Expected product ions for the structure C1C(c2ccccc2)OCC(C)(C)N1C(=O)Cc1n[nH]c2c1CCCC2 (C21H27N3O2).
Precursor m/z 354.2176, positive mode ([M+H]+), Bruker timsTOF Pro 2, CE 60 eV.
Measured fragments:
Mass	81.071	91.055	103.055	107.061	108.081	120.082	135.092	163.087
Abund	24	31	60	184	35	146	999	112
